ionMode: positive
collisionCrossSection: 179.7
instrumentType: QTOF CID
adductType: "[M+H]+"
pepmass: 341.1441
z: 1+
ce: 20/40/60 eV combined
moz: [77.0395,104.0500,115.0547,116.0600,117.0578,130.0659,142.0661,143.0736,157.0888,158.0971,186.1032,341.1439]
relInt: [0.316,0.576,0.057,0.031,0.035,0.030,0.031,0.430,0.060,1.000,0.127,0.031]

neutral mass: 340.1358
precursor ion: C18H21N4OS+
fragments: 186.1032 C11H12N3+, 77.0395 C6H5+
diagnostic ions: 77.0395 = phenyl
formula: C18H20N4OS
rdbe: 11
groups: amide; benzene ring; thiophene
smiles: CC(C)(NC(=O)CCc1cccs1)c1cn(-c2ccccc2)nn1
